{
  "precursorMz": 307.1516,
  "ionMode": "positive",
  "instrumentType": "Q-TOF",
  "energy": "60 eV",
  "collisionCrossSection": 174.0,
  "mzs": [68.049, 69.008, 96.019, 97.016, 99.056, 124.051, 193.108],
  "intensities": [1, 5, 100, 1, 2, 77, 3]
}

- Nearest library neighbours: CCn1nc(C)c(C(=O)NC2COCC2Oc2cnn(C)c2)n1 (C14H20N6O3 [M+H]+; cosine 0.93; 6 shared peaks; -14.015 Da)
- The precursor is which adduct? [M+H]+
- Predicted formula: C13H18N6O3
- Determine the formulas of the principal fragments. 124.051 C5H6N3O+, 96.019 C3H2N3O+
- Which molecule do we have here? (3R,4R)-1-(2-ethyl-2H-1,2,3-triazole-4-carbonyl)-4-[(1-methyl-1H-pyrazol-4-yl)oxy]pyrrolidin-3-ol
- Identify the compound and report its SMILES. CCn1ncc(C(=O)N2CC(O)C(Oc3cnn(C)c3)C2)n1
